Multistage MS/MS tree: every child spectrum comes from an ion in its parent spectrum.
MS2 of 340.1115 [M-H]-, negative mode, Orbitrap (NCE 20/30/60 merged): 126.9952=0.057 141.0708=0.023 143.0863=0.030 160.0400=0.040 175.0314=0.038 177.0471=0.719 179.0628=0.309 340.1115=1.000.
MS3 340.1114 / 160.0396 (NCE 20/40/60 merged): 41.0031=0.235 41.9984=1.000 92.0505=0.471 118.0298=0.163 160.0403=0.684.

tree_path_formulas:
C20H19ClNO2-, minus C11H13Cl gives C9H6NO2-
FORMULA: C20H20ClNO2
SMILES: CC(=O)c1cccc(NC(=O)C2(c3ccc(Cl)cc3)CCCC2)c1
